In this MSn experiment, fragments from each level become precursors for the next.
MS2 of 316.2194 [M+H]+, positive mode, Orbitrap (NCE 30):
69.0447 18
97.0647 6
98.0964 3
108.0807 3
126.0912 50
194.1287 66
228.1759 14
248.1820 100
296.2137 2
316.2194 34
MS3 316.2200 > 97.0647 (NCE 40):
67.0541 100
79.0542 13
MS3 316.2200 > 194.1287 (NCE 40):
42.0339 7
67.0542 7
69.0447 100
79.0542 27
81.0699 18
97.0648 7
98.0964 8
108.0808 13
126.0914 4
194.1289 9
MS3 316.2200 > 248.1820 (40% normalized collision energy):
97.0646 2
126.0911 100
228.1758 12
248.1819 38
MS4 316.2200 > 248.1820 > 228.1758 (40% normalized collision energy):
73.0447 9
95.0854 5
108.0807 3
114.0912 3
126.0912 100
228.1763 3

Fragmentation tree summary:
C16H28F2N3O+ -(C10H19F2N3)-> C6H9O+
C16H28F2N3O+ -(C6H12F2)-> C10H16N3O+
C16H28F2N3O+ -(C3H4N2)-> C13H24F2NO+ -(FH)-> C13H23FNO+
{"formula": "C16H27F2N3O", "smiles": "CC(C)(CNC1CC(Cn2ccnc2)CC1O)C(F)(F)CC"}
